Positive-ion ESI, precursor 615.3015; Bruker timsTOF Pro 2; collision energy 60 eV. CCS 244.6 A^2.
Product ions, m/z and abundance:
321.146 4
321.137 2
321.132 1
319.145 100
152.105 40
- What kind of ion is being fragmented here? [2M+Na]+
- Formula: C15H24N2O2S
- Functional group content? alcohol, urea, piperidine, thiophene
- In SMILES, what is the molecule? O=C(NCCCc1cccs1)N1CCCCC1CCO
